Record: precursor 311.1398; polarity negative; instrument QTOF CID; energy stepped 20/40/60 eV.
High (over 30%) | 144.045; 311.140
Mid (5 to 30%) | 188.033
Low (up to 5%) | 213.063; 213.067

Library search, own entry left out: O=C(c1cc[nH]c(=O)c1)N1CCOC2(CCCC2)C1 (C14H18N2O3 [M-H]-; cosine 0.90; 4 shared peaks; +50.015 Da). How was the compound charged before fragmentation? [M-H]-. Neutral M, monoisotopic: 312.1474. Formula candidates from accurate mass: C18H20N2O3 (-1.0 ppm), C15H21FN2O4 (-4.7 ppm), C10H21FN4O6 (+8.2 ppm); 37 CHNOPSFCl formulas within 10 ppm. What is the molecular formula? C18H20N2O3. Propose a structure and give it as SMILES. O=C(c1cc2ccccc2c(=O)[nH]1)N1CCOC2CCCCC21.
